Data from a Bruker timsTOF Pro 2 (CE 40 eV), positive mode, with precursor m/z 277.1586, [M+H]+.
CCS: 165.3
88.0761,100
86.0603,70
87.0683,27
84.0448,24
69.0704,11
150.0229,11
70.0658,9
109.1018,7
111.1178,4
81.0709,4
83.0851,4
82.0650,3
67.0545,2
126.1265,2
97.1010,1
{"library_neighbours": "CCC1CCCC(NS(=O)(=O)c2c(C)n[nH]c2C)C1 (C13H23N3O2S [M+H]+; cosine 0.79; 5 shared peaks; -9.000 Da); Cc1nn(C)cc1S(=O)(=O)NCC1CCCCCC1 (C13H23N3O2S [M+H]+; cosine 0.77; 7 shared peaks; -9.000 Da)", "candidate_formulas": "C10H18F2N6O (+1.1 ppm), C12H24N2O3S (+2.0 ppm), C13H17FN6 (+5.3 ppm), C13H25O4P (+8.2 ppm); 13 CHNOPSFCl formulas within 10 ppm", "formula": "C12H24N2O3S", "precursor_ion": "C12H25N2O3S+", "fragments": "150.0229 C4H8NO3S+; 109.1018 C8H13+; 88.0761 C4H10NO+; 87.0683 C4H9NO+; 86.0603 C4H8NO+; 84.0448 C4H6NO+; 70.0658 C4H8N+; 69.0704 C5H9+", "groups": "sulfonamide, morpholine", "smiles": "O=S(=O)(NCCC1CCCCC1)N1CCOCC1"}
